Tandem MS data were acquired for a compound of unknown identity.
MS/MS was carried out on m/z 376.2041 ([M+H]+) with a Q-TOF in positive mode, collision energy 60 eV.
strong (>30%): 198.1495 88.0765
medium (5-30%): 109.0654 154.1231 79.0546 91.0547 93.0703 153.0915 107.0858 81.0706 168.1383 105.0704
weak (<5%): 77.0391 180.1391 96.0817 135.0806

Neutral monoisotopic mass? 375.1958
Determine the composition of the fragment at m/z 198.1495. C11H20NO2+
Identify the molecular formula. C20H26FN3O3
Detected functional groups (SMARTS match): alcohol, tertiary amine, benzene ring, piperidine, aryl fluoride
Propose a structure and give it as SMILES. Cc1cc(-c2noc(CN3CC4(CCOCC4)CCC3CO)n2)ccc1F
